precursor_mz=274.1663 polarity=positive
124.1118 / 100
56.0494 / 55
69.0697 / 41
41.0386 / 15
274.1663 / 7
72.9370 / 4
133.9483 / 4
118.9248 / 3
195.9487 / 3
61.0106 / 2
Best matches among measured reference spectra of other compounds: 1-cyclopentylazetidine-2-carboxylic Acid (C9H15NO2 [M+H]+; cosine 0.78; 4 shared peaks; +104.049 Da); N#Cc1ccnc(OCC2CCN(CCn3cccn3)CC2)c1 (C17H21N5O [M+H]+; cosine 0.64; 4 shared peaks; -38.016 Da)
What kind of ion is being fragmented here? [M+H]+
Monoisotopic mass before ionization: 273.1590
Formula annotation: C14H19N5O
Product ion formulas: 124.1118 C8H14N+, 69.0697 C5H9+, 56.0494 C3H6N+
What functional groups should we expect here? tertiary amine, pyrazole
Structure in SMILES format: Cn1ccc(-c2noc(C3CCN3C3CCCC3)n2)n1
Instrument: Orbitrap ID-X, MSn scans merged into one pseudo-MS2
Energy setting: NCE 15/20/40/60 merged
